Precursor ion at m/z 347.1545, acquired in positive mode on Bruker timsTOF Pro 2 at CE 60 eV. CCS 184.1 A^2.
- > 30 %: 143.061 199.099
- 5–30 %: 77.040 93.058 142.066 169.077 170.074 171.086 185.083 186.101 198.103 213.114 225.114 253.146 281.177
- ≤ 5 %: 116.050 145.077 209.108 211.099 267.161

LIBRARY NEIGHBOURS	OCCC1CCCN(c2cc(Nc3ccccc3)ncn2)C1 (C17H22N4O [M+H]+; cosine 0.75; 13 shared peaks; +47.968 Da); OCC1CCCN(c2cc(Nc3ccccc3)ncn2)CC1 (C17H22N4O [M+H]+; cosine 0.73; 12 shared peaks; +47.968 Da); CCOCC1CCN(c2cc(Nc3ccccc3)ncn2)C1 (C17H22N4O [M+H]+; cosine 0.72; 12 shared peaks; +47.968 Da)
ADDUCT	[M+H]+
FORMULA	C17H22N4O2S
FRAGMENTS	225.114 C13H13N4+, 213.114 C12H13N4+, 199.099 C11H11N4+, 143.061 C9H7N2+, 77.040 C6H5+
RDBE	9
NAME	7,7-dimethyl-4-[6-(phenylamino)pyrimidin-4-yl]-1lambda6,4-thiazepane-1,1-dione
SMILES	CC1(C)CCN(c2cc(Nc3ccccc3)ncn2)CCS1(=O)=O
